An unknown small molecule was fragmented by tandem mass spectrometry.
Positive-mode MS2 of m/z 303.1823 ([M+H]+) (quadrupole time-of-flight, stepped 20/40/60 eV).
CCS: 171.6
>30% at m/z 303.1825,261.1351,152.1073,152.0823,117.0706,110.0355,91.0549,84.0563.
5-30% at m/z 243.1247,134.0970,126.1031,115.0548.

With [M+H]+ as the ion type, we get M = 303.1823 - 1.0073 = 302.1750.
Only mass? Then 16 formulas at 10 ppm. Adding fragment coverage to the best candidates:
C13H23FN4O3 -1.3 ppm, 81%
C16H22N4O2 +2.5 ppm, 100%
C11H23ClN8 +5.3 ppm, 76%
C9H19FN10O +7.6 ppm, 99%
C13H26N4O2S -8.7 ppm, 81%
Taking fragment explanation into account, C16H22N4O2 ranks highest (+2.5 ppm; RDBE 8).
Diagnostic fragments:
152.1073 C9H14NO+, loss of C7H9N3O
152.0823 C7H10N3O+, loss of C9H13NO
110.0355 C4H4N3O+, loss of C12H19NO
91.0549 C7H7+, loss of C9H16N4O2; benzyl/tropylium
84.0563 C3H6N3+, loss of C13H17NO2
Annotation: CC(C)n1nccc1NC(=O)NC(CO)Cc1ccccc1, C16H22N4O2
